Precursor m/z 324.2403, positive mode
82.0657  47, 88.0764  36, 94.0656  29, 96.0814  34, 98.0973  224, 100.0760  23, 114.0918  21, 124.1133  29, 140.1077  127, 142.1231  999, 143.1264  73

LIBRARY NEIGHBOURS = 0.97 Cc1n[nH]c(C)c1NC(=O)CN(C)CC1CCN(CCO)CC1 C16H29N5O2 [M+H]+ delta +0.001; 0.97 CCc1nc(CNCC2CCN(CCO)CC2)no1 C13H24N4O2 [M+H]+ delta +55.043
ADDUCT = [M+H]+
FORMULA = C16H29N5O2
NAME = N-(1,3-dimethyl-1H-pyrazol-5-yl)-2-({[1-(2-hydroxyethyl)piperidin-4-yl]methyl}(methyl)amino)acetamide
SMILES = Cc1cc(NC(=O)CN(C)CC2CCN(CCO)CC2)n(C)n1
INSTRUMENT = Bruker timsTOF Pro 2
COLLISION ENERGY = 60 eV
CCS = 177.8
